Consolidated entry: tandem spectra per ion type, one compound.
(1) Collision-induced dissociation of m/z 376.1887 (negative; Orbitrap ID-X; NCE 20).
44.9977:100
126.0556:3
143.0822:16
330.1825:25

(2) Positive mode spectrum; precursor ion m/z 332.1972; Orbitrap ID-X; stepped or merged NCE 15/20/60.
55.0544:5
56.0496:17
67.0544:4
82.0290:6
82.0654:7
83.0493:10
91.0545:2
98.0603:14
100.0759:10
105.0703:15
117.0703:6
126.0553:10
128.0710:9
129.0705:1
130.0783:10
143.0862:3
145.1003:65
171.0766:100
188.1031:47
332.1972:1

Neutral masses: 331.1905 from 376.1887 as [M+HCOO]-, 331.1899 from 332.1972 as [M+H]+.
Neutral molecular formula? C18H25N3O3. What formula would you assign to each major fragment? from the [M+H]+ precursor, 188.1031 C7H14N3O3+; 171.0766 C7H11N2O3+; 105.0703 C8H9+; 98.0603 C5H8NO+; 56.0496 C3H6N+. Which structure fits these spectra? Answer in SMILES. Cc1ccc2c(c1)C(NC(=O)NCC1CCC(C(N)=O)O1)C(C)C2.
